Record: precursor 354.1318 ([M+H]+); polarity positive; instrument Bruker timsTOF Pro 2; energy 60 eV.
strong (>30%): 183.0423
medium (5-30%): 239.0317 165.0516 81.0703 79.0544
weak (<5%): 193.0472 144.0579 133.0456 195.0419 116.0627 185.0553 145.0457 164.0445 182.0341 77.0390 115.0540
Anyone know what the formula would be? C18H18F3NO3. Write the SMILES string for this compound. O=C(NC1CCC(O)CC1)c1ccc(-c2cccc(C(F)(F)F)c2)o1.
